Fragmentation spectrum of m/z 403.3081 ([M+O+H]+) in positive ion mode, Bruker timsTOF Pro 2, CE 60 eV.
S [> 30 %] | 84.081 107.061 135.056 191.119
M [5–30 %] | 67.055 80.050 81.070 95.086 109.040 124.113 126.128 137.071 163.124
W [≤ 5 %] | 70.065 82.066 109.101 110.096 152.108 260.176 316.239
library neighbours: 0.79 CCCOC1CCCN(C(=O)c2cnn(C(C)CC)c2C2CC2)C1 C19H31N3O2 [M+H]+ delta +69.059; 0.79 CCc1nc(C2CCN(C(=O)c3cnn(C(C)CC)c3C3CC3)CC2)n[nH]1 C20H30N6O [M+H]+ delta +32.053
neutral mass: 386.3046
formula: C23H38N4O
smiles: CC(C)Cn1ncc(C(=O)N2CCC(CCCN3CCCC3)CC2)c1C1CC1
